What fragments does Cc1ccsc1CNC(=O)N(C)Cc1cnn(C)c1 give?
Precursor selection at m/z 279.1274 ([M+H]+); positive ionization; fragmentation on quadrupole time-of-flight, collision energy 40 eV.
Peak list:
77.0387 : 5; 83.0600 : 4 <C4H7N2+>; 95.0606 : 100 <C5H7N2+>; 99.0267 : 4 <C5H7S+>; 99.0552 : 7 <C4H7N2O+>; 111.0265 : 62 <C6H7S+>; 126.1026 : 3 <C6H12N3+>
CCS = 167.4
